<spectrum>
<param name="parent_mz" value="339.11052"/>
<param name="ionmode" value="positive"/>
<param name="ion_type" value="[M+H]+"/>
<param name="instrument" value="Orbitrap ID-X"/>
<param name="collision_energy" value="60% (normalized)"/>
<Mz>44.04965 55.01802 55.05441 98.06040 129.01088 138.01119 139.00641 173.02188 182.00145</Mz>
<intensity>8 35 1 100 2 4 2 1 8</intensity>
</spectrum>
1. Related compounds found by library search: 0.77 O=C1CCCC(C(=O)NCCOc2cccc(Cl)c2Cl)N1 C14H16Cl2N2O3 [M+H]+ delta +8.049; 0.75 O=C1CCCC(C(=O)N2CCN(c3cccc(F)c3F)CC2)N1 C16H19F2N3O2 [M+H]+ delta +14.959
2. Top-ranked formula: C16H19ClN2O4
3. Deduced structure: c1(Cl)ccc2c(c1)oc(=O)n2CCC(=O)N1CCOCC1(C)C
4. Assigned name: 6-chloro-3-[3-(3,3-dimethylmorpholin-4-yl)-3-oxopropyl]-2,3-dihydro-1,3-benzoxazol-2-one
